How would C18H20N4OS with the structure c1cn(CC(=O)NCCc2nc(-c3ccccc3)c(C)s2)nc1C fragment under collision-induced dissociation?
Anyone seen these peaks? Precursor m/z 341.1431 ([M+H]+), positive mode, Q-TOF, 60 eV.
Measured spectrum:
105.070; 31
115.055; 46
116.062; 29
134.019; 100
147.027; 23
148.034; 23
149.042; 36
202.069; 70
CCS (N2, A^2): 177.7
